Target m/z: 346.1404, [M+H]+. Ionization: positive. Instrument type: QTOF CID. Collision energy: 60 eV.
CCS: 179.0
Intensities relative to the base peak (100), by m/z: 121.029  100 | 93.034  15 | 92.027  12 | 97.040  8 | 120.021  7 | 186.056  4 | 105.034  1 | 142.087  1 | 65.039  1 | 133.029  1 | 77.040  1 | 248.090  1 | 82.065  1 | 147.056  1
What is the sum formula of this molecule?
C17H19N3O5
Any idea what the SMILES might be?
Cc1nc(COc2ccccc2C(=O)N2CCC(C(=O)O)CC2)no1
Name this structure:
1-{2-[(5-methyl-1,2,4-oxadiazol-3-yl)methoxy]benzoyl}piperidine-4-carboxylic acid
